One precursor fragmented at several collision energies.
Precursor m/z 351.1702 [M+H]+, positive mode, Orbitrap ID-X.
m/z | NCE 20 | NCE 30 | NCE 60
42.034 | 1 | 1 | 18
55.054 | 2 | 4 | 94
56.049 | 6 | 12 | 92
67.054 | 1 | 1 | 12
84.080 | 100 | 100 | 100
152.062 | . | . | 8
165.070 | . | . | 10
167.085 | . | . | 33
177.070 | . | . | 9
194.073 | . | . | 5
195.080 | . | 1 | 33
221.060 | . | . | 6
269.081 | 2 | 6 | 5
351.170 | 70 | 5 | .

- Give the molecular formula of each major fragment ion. 195.080 C14H11O+, 167.085 C13H11+, 84.080 C5H10N+, 67.054 C5H7+, 56.049 C3H6N+, 55.054 C4H7+, 42.034 C2H4N+
- Candidate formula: C21H22N2O3
- Inferred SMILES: COc1ccccc1-c1cccc2cc(C(=O)NC3CCNCC3)oc12
